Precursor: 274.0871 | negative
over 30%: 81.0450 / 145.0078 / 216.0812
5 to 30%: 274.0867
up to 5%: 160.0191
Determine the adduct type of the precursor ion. [M-H]-
Identify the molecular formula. C10H17N3O4S
Elemental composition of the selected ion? C10H16N3O4S-
Peak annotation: 216.0812 C8H14N3O2S-, 145.0078 C4H5N2O2S-, 81.0450 C4H5N2-
How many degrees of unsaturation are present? 4
Identify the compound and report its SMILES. CCC(C)N(CC(=O)O)S(=O)(=O)c1ccnn1C
Instrument: Bruker timsTOF Pro 2
Which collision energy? 20/40/60 eV combined
CCS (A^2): 224.8
